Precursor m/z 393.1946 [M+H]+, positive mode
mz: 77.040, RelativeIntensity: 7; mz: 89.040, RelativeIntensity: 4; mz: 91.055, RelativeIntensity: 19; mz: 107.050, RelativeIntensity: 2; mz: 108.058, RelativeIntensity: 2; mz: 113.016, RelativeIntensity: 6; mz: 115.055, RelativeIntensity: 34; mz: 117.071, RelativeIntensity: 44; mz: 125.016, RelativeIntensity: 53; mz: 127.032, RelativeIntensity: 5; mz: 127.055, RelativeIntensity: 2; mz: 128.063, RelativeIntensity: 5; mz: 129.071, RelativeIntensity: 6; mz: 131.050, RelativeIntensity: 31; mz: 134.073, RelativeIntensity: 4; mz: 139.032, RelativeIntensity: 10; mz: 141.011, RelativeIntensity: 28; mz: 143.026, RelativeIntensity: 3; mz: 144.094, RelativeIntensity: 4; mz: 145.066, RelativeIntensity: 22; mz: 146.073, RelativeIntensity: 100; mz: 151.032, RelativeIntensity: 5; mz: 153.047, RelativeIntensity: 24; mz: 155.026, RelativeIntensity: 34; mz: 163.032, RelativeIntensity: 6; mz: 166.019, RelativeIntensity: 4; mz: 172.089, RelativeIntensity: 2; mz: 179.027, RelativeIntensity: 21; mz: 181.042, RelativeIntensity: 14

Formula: C21H29ClN2O3
Smiles: O=C(NC1CCN(Cc2cc(Cl)ccc2OCC2CCCO2)CC1)C1CC1
Name: N-[1-({5-chloro-2-[(oxolan-2-yl)methoxy]phenyl}methyl)piperidin-4-yl]cyclopropanecarboxamide
Instrument: Bruker timsTOF Pro 2
Collision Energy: 60 eV
Ccs: 194.7
